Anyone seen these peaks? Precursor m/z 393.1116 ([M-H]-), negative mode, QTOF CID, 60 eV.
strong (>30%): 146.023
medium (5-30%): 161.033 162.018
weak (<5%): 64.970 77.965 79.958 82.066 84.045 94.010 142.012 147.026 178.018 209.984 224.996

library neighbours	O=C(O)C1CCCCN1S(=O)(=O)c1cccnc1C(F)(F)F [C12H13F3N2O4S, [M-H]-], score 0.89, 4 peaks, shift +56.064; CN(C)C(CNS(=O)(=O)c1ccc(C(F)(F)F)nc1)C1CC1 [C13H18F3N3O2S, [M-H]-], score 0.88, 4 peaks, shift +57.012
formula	C16H21F3N2O4S
fragments	146.023 C6H3F3N-
smiles	O=S(=O)(NC(C1CCCO1)C1(CO)CCC1)c1cccnc1C(F)(F)F
